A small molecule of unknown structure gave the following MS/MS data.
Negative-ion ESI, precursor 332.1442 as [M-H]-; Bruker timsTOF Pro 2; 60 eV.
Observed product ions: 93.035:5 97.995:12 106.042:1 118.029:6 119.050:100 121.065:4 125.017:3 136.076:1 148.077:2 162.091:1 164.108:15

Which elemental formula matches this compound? C17H23N3O2S. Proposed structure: CCN(C(=O)Nc1ncc(C(C)C)s1)C(C)c1cccc(O)c1.
